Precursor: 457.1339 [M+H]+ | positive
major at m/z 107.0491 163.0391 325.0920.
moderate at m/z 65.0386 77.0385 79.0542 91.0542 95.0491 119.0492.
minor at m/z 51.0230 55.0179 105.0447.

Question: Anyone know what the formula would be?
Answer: C20H24O12
Question: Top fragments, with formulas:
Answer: 325.0920 C15H17O8+; 163.0391 C9H7O3+; 119.0492 C8H7O+; 77.0385 C6H5+; 51.0230 C4H3+
Question: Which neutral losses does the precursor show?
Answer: C5H8O4 (an anhydropentose) to 325.0920
Question: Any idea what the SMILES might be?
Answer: O=c1ccc2ccc(OC3OC(COC4OCC(O)C(O)C4O)C(O)C(O)C3O)cc2o1
Question: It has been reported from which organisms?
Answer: Stellera chamaejasme
Question: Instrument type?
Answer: Orbitrap ID-X, MSn scans merged into one pseudo-MS2
Question: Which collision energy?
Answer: merged NCE 15/20/40/60
